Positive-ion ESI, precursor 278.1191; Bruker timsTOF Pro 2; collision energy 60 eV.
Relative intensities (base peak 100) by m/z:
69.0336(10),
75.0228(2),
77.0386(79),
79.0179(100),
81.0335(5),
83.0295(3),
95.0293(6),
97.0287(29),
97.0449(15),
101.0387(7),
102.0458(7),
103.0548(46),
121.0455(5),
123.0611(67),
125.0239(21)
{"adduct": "[M+H]+", "formula": "C15H16FNO3", "smiles": "C(=O)(O)c1ccc(CN(C)Cc2cc(C)ccc2F)o1"}
